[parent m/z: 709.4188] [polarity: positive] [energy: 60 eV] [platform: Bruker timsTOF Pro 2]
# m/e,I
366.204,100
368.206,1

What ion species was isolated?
[2M+Na]+
Suggest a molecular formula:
C21H29NO3
